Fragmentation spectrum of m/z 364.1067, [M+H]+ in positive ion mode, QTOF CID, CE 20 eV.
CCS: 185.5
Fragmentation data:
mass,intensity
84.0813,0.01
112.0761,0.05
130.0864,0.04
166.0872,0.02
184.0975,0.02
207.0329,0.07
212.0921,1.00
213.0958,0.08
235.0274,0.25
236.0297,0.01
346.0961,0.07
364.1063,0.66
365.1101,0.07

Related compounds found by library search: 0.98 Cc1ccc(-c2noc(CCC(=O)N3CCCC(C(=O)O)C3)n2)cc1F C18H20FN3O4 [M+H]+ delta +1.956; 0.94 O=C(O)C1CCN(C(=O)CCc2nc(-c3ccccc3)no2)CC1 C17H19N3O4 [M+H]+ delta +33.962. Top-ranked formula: C17H18ClN3O4. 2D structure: O=C(O)C1CCCN(C(=O)CCc2nc(-c3ccc(Cl)cc3)no2)C1.
